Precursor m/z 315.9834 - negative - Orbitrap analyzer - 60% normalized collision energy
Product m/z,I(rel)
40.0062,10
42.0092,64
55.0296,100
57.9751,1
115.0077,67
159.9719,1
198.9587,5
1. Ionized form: [M-H]-
2. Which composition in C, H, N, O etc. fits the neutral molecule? C10H9Cl2N5OS
3. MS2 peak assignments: 115.0077 C2H3N4S-
4. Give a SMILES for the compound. Cn1nnnc1SCC(=O)Nc1ccc(Cl)cc1Cl
